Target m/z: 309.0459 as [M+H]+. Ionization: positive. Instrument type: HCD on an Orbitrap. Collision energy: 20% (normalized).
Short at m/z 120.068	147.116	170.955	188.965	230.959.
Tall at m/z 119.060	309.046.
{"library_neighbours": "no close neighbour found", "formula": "C14H13ClN2O2S", "smiles": "Cc1ccc(Cl)cc1S(=O)(=O)N1Cc2cccnc2C1"}
